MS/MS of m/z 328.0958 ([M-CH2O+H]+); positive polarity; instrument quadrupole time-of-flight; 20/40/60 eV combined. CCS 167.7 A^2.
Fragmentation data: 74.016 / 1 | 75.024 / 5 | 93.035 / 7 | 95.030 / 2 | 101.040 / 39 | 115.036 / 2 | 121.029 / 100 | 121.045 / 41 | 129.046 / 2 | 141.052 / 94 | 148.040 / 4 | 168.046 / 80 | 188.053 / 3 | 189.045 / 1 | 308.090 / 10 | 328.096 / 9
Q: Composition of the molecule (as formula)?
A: C17H15F4NO3
Q: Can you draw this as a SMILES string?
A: CC(NC(=O)c1cccc(OC)c1OC(F)F)c1ccc(F)cc1F
